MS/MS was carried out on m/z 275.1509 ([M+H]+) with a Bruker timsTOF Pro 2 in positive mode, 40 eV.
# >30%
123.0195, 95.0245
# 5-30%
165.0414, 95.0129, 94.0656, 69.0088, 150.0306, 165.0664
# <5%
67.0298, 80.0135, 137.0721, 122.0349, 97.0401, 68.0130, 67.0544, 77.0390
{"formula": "C14H18N4O2", "smiles": "c1(-c2ccc(=O)n(CCC)n2)nc(C2CC2(C)C)no1", "name": "6-[3-(2,2-dimethylcyclopropyl)-1,2,4-oxadiazol-5-yl]-2-propyl-2,3-dihydropyridazin-3-one"}
